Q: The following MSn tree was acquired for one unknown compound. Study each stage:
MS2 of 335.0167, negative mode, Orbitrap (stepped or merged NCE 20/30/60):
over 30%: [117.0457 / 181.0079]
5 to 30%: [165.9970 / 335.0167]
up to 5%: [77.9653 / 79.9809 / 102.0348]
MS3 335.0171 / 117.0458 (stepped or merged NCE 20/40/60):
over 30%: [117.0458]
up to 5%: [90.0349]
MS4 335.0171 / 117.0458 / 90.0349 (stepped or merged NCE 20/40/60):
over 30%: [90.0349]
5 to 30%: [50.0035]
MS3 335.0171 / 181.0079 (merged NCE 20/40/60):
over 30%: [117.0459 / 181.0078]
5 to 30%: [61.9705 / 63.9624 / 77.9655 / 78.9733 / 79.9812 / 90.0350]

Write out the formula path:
C14H11N2O4S2-, minus C7H6O2S gives C7H5N2O2S-
ADDUCT: [M-H]-
FORMULA: C14H12N2O4S2
SMILES: N#Cc1cccc(S(=O)(=O)NC(CC(=O)O)c2ccsc2)c1
